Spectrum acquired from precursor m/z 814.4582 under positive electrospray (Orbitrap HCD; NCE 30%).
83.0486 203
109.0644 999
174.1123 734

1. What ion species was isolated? [M+H]+
2. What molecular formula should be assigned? C41H67NO15
3. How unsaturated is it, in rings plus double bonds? 9
4. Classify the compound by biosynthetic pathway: Polyketides; Macrolides; Erythromycins
5. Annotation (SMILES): CCC(=O)OC1CC(=O)OC(C)CC=CC=CC(O)C(C)CC(CC=O)C(OC2OC(C)C(OC3CC(C)(O)C(OC(=O)CC)C(C)O3)C(N(C)C)C2O)C1OC
6. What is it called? Midecamycin
7. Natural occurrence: Streptomyces mycarofaciens, Streptomyces fradiae
